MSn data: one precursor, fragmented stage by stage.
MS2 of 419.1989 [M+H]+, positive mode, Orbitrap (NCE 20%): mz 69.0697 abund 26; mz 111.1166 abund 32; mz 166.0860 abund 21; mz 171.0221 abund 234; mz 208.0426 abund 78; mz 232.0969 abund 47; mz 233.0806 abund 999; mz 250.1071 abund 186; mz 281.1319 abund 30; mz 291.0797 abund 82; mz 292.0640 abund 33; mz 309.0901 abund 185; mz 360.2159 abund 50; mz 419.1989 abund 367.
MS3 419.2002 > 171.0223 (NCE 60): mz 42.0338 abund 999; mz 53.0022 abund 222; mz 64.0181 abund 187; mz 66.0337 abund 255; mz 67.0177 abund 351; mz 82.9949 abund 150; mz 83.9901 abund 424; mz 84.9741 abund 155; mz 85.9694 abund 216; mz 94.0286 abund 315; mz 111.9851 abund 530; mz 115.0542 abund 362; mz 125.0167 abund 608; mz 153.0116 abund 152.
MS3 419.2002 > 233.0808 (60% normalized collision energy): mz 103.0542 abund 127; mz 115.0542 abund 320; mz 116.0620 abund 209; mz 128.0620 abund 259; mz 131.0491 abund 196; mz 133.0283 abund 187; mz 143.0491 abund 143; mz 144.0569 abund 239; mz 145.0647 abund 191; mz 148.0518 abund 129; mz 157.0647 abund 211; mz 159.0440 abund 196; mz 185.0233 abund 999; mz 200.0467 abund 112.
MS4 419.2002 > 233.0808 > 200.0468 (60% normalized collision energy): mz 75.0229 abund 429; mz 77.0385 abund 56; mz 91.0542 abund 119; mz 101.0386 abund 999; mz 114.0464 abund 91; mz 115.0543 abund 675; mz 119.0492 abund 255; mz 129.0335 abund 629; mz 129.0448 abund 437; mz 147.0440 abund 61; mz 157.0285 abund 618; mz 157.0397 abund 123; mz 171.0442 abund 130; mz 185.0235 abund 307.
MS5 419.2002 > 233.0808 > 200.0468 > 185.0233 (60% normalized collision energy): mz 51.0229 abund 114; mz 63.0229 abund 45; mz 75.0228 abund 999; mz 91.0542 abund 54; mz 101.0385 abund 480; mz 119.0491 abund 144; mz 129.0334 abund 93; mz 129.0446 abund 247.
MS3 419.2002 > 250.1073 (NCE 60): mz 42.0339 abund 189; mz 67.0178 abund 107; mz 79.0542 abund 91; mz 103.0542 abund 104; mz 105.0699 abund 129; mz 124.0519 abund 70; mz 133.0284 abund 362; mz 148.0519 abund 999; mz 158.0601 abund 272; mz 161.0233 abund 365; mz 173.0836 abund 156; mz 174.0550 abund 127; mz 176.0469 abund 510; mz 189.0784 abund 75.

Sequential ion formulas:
C22H31N2O4S+ -(C16H24O2)-> C6H7N2O2S+
C22H31N2O4S+ -(C9H18N2S)-> C13H13O4+ -(CH5O)-> C12H8O3+ -(CH3)-> C11H5O3+
C22H31N2O4S+ -(C9H15NS)-> C13H16NO4+
Question: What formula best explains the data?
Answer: C22H30N2O4S
Question: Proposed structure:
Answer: COc1ccc(OC)c(C2NC(=S)NC(C)=C2C(=O)OC2CCC(C)C(C)C2)c1
Question: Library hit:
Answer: 3,4-dimethylcyclohexyl 4-(2,5-dimethoxyphenyl)-6-methyl-2-thioxo-1,2,3,4-tetrahydropyrimidine-5-carboxylate
